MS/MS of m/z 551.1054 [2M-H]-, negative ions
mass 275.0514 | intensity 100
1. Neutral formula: C13H12N2O3S
2. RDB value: 9
3. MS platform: Bruker timsTOF Pro 2
4. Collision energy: 20 eV
5. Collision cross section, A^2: 271.0
